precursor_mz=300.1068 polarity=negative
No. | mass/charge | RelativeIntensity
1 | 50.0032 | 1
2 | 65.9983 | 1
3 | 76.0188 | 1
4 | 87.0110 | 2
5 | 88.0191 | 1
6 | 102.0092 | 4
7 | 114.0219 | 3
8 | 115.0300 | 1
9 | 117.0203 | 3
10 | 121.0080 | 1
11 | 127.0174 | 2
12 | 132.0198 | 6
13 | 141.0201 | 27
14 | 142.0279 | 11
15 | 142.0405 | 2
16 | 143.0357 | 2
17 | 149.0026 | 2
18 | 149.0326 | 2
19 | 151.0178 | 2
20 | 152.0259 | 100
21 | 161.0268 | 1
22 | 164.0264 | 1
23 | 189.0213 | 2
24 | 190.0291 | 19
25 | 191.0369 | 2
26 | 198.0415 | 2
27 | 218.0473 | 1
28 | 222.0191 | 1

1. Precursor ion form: [M-H]-
2. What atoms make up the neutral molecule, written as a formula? C12H14F3N5O
3. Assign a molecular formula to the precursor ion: C12H13F3N5O-
4. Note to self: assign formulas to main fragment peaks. 102.0092 C5N3-
5. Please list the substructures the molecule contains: amide; pyrazole; trifluoromethyl
6. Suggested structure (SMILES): Cc1[nH]nc(C(F)(F)F)c1C(=O)Nc1cnn(C(C)C)c1
7. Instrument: Orbitrap ID-X
8. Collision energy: NCE 60
